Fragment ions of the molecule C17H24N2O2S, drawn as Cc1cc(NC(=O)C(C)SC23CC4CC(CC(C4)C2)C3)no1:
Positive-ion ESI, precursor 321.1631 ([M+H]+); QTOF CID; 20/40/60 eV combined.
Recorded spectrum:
77.0392|2.3
79.0550|4.2 [C6H7+]
93.0705|7.2 [C7H9+]
107.0860|5.7 [C8H11+]
135.1180|100.0 [C10H15+]
321.1645|5.8 [C17H25N2O2S+]
Collision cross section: 178.6
